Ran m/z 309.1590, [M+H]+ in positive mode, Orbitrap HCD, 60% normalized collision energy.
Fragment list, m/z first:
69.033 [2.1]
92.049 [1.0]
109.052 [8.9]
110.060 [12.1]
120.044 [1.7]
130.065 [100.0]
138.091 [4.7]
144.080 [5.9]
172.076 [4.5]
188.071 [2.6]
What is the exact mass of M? 308.1525. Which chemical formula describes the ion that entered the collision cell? C19H21N2O2+. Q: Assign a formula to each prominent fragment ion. 144.080 C10H10N+, 138.091 C8H12NO+, 130.065 C9H8N+, 110.060 C6H8NO+, 109.052 C6H7NO+. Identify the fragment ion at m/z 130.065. C9H8N+. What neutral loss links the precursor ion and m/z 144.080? C9H11NO2. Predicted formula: C19H20N2O2. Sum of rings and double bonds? 11. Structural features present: amide; benzene ring; indole. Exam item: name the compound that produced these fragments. N-(2-ETHOXYPHENYL)-3-(1H-INDOL-4-YL)PROPANAMIDE. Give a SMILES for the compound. CCOc1ccccc1NC(=O)CCc1cccc2[nH]ccc12.
